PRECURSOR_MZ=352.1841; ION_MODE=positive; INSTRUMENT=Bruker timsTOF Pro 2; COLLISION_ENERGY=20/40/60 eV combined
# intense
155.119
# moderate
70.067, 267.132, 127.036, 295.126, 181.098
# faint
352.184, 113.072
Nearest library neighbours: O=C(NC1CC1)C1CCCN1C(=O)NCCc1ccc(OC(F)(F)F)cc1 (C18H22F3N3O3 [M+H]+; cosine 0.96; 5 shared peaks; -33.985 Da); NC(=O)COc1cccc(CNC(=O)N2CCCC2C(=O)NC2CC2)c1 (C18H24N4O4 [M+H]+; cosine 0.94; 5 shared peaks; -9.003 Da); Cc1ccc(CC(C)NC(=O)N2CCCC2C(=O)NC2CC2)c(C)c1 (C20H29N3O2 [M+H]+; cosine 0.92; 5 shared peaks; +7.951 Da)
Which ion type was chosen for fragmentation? [M+H]+
Possible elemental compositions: C18H23F2N3O2 (+2.8 ppm), C8H21F4N9O2 (+4.0 ppm), C17H31ClFNOS (-8.7 ppm); 41 CHNOPSFCl formulas within 10 ppm
Write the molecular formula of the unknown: C18H23F2N3O2
The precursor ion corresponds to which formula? C18H24F2N3O2+
Exercise: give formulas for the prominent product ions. 267.132 C14H17F2N2O+, 155.119 C8H15N2O+, 70.067 C4H8N+
Q: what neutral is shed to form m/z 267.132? C4H7NO
Diagnostic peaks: 70.067 = pyrrolinium (proline/pyrrolidine immonium)
Predicted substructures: amide, urea, benzene ring, pyrrolidine, aryl fluoride
Structure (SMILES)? CCC(NC(=O)N1CCCC1C(=O)NC1CC1)c1cc(F)ccc1F
